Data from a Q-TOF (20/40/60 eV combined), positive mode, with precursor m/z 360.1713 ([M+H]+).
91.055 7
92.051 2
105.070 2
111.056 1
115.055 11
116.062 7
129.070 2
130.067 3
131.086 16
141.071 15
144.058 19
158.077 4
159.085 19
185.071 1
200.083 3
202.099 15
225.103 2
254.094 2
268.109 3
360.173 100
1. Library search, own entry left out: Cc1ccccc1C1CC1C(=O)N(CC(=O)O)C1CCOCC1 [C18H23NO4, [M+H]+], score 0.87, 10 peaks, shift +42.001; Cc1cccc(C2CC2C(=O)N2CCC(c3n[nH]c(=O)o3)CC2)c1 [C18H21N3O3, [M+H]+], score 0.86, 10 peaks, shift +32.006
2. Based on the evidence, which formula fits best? C22H21N3O2
3. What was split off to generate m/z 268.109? C7H8
4. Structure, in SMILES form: Cc1cccc(C2CC2C(=O)Nc2ccc(Oc3nccc(C)n3)cc2)c1
